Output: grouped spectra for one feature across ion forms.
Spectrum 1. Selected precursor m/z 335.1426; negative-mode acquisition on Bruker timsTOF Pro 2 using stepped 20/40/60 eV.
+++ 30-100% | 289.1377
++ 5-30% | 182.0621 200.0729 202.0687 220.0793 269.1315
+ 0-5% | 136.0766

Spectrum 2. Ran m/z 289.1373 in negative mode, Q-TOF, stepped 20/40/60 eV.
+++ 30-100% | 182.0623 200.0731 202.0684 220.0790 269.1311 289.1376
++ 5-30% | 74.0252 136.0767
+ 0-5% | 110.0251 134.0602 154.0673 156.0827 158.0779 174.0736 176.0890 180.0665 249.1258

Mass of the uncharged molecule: 290.1444 from 335.1426 as [M+HCOO]-; 290.1446 from 289.1373 as [M-H]-.
{"formula": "C13H20F2N2O3", "fragments": "from the [M-H]- precursor, 269.1311 C13H18FN2O3-; 220.0790 C9H12F2NO3-; 202.0684 C9H10F2NO2-; 182.0623 C9H9FNO2-; 136.0767 C8H10NO-", "smiles": "O=C(NCC(=O)N1CCOCC1)C1CCC(F)(F)CC1", "name": "4,4-difluoro-N-[2-(morpholin-4-yl)-2-oxoethyl]cyclohexane-1-carboxamide"}
